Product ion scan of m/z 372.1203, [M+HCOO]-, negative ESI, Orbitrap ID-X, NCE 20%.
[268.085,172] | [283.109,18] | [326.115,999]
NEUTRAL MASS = 327.1219
FORMULA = C17H17N3O4
FRAGMENTS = 326.115 C17H16N3O4-; 268.085 C15H12N2O3-
SMILES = c1cc(NC(=O)c2cc(C3CC3)[nH]c(=O)c2)ccc1OCC(N)=O
NAME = N-[4-(carbamoylmethoxy)phenyl]-6-cyclopropyl-2-oxo-1,2-dihydropyridine-4-carboxamide
